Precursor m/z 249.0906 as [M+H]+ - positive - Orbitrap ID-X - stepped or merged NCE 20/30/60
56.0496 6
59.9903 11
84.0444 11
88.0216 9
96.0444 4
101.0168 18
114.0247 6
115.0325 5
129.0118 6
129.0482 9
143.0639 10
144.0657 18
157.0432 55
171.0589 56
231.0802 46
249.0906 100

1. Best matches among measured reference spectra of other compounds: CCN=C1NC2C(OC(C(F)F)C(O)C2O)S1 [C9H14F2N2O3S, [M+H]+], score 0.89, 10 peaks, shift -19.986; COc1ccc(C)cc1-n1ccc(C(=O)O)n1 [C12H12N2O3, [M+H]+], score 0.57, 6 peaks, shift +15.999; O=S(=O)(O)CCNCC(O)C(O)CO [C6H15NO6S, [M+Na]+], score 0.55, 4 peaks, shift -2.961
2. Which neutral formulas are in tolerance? C9H16N2O4S (+1.0 ppm), C12H13ClN4 (+1.8 ppm), C9H14ClFN4O (-2.8 ppm); 10 CHNOPSFCl formulas within 5 ppm
3. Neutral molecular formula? C9H16N2O4S
4. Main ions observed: 231.0802 C9H15N2O3S+; 171.0589 C7H11N2OS+; 157.0432 C6H9N2OS+; 144.0657 C6H10NO3+; 101.0168 C3H5N2S+
5. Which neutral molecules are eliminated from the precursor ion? H2O (water) to 231.0802
6. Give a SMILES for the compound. CCNC1=NC2C(OC(CO)C(O)C2O)S1
